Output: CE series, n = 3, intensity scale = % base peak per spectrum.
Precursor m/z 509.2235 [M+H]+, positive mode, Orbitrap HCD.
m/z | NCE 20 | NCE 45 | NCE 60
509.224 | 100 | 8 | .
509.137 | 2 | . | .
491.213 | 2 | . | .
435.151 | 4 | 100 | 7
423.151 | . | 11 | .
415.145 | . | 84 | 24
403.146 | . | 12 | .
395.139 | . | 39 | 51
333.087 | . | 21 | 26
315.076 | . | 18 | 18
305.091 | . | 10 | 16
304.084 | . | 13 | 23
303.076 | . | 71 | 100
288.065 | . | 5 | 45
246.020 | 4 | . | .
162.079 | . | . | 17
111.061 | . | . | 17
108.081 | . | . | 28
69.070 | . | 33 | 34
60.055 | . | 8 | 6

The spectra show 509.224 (C24H32ClF2N6O2+) as the strongest signal at low energy, with 303.076 (C13H12ClN6O+) taking its place at high energy.
1. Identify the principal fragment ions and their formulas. 435.151 C20H22ClF2N6O+, 423.151 C19H22ClF2N6O+, 395.139 C20H20ClN6O+, 315.076 C14H12ClN6O+, 303.076 C13H12ClN6O+, 288.065 C13H11ClN5O+, 111.061 C7H8F+, 108.081 C7H10N+
2. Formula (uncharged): C24H31ClF2N6O2
3. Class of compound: Benzimidazoles
4. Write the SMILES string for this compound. CC1CN(c2ncc(Cl)c(Nc3ccc4c(c3)n(CCC(C)(C)O)c(=O)n4C)n2)CC(C)C1(F)F
